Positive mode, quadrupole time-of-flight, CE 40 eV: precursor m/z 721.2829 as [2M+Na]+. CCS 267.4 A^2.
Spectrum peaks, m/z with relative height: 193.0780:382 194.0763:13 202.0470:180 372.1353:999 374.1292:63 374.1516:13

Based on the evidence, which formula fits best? C17H23N3O3S
Annotate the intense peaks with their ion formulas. 372.1353 C17H23N3NaO3S+; 193.0780 C8H14N2NaS+
Canonical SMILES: CCC(C)c1csc(N(C)C(=O)c2[nH]c(C)c(C(=O)OC)c2C)n1
